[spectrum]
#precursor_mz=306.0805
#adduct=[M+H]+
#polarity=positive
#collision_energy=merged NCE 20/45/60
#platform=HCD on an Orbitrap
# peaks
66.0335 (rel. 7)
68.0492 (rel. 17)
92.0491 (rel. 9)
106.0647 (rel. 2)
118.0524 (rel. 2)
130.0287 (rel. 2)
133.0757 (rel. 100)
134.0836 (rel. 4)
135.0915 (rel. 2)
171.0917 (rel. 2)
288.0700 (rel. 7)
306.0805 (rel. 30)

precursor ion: C15H14ClFN3O+
formula: C15H13ClFN3O
smiles: Cc1cc(C(=O)Nc2ccc(F)cc2Cl)nc(C2CC2)n1
